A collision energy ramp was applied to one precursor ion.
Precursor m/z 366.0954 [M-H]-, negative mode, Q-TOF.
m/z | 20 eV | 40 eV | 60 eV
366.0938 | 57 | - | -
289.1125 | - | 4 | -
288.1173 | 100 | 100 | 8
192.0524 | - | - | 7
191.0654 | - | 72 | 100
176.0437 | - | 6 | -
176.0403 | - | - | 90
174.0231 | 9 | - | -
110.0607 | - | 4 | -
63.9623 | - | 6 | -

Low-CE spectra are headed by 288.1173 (C15H18N3OS-); high-CE spectra are headed by 191.0654 (C10H11N2S-).
FRAGMENTS	288.1173 C15H18N3OS-, 191.0654 C10H11N2S-, 176.0403 C6H10NO3S-
FORMULA	C16H21N3O3S2
SMILES	CC(C)c1nc2ccc(NC(=O)C3CCCN3S(C)(=O)=O)cc2s1
